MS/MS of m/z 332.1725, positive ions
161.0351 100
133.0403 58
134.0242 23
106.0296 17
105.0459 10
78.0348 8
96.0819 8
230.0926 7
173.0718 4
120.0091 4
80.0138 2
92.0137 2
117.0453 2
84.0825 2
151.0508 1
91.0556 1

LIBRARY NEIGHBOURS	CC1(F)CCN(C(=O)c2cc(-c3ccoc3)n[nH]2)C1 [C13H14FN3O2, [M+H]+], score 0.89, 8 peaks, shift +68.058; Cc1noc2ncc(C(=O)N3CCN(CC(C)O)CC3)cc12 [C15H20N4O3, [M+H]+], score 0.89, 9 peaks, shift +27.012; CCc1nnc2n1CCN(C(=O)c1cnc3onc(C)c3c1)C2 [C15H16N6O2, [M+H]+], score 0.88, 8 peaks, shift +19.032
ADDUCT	[M+H]+
NEUTRAL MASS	331.1644
FORMULA	C16H21N5O3
PRECURSOR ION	C16H22N5O3+
FRAGMENTS	161.0351 C8H5N2O2+, 133.0403 C7H5N2O+, 106.0296 C6H4NO+, 105.0459 C6H5N2+, 78.0348 C5H4N+
GROUPS	amide, tertiary amine, pyridine, piperidine
SMILES	CNC(=O)CN1CCC(NC(=O)c2cnc3onc(C)c3c2)CC1
INSTRUMENT	Bruker timsTOF Pro 2
COLLISION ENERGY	60 eV
CCS	187.3
